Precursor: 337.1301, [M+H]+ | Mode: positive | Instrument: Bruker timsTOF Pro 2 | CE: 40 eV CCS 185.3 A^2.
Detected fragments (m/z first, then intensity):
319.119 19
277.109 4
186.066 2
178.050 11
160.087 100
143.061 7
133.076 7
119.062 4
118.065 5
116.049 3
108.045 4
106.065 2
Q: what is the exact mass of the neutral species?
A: 336.1222
Q: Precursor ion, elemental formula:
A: C18H17N4O3+
Q: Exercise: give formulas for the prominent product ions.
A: 319.119 C18H15N4O2+, 277.109 C16H13N4O+, 178.050 C9H8NO3+, 160.087 C9H10N3+, 143.061 C9H7N2+, 133.076 C8H9N2+, 118.065 C8H8N+, 108.045 C6H6NO+
Q: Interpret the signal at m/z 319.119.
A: C18H15N4O2+
Q: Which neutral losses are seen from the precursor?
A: H2O (water) to 319.119
Q: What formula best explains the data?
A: C18H16N4O3
Q: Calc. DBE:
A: 13
Q: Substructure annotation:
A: amide, phenol, benzene ring, pyrazole
Q: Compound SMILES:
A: CC(=O)Nc1ccc(O)c(C(=O)Nc2ccn(-c3ccccc3)n2)c1
Q: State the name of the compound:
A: 5-acetamido-2-hydroxy-N-(1-phenyl-1H-pyrazol-3-yl)benzamide
